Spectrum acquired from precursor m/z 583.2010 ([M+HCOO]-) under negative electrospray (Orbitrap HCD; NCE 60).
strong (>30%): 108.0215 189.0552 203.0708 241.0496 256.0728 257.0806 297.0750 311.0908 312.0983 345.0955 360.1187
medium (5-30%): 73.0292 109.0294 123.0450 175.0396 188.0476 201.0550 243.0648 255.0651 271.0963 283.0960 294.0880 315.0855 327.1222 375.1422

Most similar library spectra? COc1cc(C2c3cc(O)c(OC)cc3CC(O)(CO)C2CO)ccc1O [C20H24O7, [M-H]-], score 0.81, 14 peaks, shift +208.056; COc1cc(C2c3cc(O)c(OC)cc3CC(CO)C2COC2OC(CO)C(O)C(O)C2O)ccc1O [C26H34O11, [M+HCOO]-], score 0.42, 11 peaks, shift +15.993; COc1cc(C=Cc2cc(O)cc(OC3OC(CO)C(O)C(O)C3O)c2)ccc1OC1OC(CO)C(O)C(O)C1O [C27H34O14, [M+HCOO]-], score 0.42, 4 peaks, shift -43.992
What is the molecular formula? C26H34O12
Looking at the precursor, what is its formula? C27H35O14-
Peak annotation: 360.1187 C19H20O7-, 257.0806 C15H13O4-, 256.0728 C15H12O4-
Ontology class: Lignan glycosides
Which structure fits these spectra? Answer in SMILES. COc1cc2c(cc1O)C(c1ccc(OC3OC(CO)C(O)C(O)C3O)c(OC)c1)C(CO)C(O)(CO)C2
State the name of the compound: (+)-Cycloolivil glucoside
Reported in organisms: Stereospermum cylindricum
